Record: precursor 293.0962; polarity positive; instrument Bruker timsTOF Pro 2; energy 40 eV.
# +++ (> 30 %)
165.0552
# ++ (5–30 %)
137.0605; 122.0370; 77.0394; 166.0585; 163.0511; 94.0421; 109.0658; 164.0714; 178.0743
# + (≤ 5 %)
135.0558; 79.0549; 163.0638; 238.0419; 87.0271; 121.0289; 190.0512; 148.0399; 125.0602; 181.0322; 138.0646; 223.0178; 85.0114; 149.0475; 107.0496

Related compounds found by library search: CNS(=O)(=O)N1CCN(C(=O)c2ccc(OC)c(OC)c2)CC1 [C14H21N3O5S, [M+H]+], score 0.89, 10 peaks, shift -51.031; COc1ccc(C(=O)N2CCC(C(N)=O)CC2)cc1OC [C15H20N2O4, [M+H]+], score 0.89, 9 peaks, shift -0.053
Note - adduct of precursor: [M+H]+
Identify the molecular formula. C14H16N2O3S
What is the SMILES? C=C(C)CSc1nnc(-c2ccc(OC)c(OC)c2)o1
